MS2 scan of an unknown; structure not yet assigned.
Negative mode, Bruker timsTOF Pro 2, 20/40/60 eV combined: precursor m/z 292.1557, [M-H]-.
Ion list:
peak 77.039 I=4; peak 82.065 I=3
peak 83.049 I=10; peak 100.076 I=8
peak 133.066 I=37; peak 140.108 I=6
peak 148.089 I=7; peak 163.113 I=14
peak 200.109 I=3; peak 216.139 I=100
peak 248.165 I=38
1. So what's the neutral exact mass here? 293.1627
2. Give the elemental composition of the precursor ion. C16H22NO4-
3. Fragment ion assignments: 248.165 C15H22NO2-; 216.139 C14H18NO-; 148.089 C10H12O-; 140.108 C8H14NO-; 133.066 C9H9O-; 100.076 C5H10NO-; 83.049 C5H7O-; 77.039 C6H5-
4. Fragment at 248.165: C15H22NO2-
5. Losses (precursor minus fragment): CO2 (carbon dioxide) to 248.165
6. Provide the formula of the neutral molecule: C16H23NO4
7. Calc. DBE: 6
8. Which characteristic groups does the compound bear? carboxylic acid; amide; methoxy; benzene ring
9. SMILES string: COc1ccccc1C(C)(C)NC(=O)C(C(=O)O)C(C)C
